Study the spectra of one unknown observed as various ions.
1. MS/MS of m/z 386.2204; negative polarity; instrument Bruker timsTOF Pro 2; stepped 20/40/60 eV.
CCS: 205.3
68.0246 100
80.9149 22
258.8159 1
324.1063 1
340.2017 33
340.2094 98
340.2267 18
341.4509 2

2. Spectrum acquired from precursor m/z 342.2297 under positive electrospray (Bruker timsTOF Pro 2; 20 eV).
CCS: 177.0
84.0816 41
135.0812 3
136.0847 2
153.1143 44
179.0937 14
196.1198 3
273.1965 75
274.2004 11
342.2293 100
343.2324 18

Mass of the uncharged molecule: 341.2222 from 386.2204 as [M+HCOO]-, 341.2224 from 342.2297 as [M+H]+.
{"formula": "C19H27N5O", "fragments": "from the [M+HCOO]- precursor, 68.0246 C2H2N3-", "smiles": "C1C(n2cncn2)CCCN1C(=O)NCC(C)(C)c1ccc(C)cc1"}
